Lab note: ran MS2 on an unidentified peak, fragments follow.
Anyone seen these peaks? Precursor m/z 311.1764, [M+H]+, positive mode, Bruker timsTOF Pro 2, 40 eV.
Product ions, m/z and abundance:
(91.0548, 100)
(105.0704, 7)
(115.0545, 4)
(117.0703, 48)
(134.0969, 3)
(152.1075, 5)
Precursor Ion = C19H23N2O2+
Fragments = 152.1075 C9H14NO+, 117.0703 C9H9+, 115.0545 C9H7+, 105.0704 C8H9+, 91.0548 C7H7+
Diagnostic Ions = 91.0548 = benzyl/tropylium
Formula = C19H22N2O2
Groups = alcohol, urea, benzene ring
Smiles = O=C(NC(CO)Cc1ccccc1)NC1Cc2ccccc2C1
